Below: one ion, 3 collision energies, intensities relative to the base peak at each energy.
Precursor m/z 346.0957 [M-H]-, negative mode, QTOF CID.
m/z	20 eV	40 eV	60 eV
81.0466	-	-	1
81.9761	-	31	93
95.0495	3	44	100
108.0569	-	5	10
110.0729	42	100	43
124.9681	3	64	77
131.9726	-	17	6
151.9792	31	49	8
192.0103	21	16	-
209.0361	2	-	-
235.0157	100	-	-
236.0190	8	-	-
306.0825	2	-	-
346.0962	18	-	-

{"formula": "C13H16F3N5OS", "smiles": "CCC(NC(=O)Nc1cc(C)nn1C)c1nc(C(F)(F)F)cs1"}
